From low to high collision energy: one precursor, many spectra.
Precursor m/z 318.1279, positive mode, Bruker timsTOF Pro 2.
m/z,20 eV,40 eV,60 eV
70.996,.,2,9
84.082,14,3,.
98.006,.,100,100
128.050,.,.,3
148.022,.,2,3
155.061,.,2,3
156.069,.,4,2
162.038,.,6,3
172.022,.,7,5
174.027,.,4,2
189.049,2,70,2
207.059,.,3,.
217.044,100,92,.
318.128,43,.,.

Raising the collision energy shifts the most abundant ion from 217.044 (C11H9N2OS+) to 98.006 (C4H4NS+).
Adduct	[M+H]+
Fragments	217.044 C11H9N2OS+; 189.049 C10H9N2S+; 98.006 C4H4NS+; 84.082 C5H10N+
Formula	C16H19N3O2S
Smiles	c1ccc(NCc2cnsc2)cc1C(=O)N1CCCC(O)C1
